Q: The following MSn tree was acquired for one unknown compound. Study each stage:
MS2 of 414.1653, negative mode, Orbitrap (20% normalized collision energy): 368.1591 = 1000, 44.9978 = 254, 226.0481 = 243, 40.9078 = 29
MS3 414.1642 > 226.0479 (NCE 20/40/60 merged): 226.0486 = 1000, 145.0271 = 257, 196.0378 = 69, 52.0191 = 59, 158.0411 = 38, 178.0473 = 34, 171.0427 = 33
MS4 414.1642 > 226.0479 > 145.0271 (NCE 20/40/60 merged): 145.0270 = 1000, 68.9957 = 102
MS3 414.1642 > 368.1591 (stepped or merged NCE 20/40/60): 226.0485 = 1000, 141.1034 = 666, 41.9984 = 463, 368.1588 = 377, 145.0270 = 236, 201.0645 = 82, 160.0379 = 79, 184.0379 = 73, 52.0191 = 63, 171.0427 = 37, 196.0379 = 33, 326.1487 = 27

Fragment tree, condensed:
C19H23F3N3O4- -(CH2O2)-> C18H21F3N3O2-
Q: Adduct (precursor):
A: [M+HCOO]-
Q: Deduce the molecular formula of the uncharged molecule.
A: C18H22F3N3O2
Q: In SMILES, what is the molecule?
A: C1(=O)CC(NC(=O)CCC2CCNC2)CN1c1cccc(C(F)(F)F)c1
